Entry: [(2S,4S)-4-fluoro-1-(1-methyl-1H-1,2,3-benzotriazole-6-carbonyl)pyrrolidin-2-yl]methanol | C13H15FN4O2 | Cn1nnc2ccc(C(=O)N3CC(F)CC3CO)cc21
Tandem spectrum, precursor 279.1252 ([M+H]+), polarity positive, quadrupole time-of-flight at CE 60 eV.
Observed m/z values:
77.0396 : 116; 78.0419 : 143; 90.0345 : 22 "C3H5FNO+"; 104.0506 : 210 "C4H7FNO+"; 105.0456 : 25; 117.0214 : 30; 132.0451 : 22 "C5H7FNO2+"; 132.0564 : 90; 133.0642 : 999; 160.0510 : 32 "C8H6N3O+"; 162.0671 : 28
CCS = 165.1
